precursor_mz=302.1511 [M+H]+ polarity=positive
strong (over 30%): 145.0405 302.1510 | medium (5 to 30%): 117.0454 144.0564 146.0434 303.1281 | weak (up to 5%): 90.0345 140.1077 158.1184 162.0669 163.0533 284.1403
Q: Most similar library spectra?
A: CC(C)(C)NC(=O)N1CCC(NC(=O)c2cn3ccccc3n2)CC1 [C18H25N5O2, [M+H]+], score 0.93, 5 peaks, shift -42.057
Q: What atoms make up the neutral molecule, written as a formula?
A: C16H19N3O3
Q: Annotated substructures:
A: amide; alcohol; pyridine
Q: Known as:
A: N-[(1R,3R)-3-hydroxy-7-oxaspiro[3.5]nonan-1-yl]-1H-pyrrolo[3,2-b]pyridine-3-carboxamide
Q: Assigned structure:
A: O=C(NC1CC(O)C12CCOCC2)c1c[nH]c2cccnc12
Q: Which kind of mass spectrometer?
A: Bruker timsTOF Pro 2
Q: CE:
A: 20/40/60 eV combined
